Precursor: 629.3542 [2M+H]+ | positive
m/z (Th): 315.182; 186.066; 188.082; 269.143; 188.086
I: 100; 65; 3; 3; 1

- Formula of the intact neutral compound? C17H22N4O2
- Groups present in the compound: amide; pyridine; piperidine; pyrazole
- SMILES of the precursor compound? CCOC1CCN(C(=O)c2cn(C)nc2-c2cccnc2)CC1
- Instrument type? Bruker timsTOF Pro 2
- Which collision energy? 20/40/60 eV combined
- CCS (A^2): 259.5
